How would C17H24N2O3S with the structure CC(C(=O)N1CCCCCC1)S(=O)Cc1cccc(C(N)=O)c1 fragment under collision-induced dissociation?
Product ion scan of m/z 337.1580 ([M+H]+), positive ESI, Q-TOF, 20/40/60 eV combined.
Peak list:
70.065:7[C4H8N+] 84.081:56[C5H10N+] 97.089:4[C6H11N+] 98.060:3[C5H8NO+] 98.096:15[C6H12N+] 100.112:4[C6H14N+] 106.065:4[C7H8N+] 113.084:4[C6H11NO+] 123.026:3[C7H7S+] 126.092:14[C7H12NO+] 134.060:14[C8H8NO+] 140.107:44[C8H14NO+] 154.123:89[C9H16NO+] 155.131:100[C9H17NO+] 320.132:3[C17H22NO3S+] 337.158:14[C17H25N2O3S+]
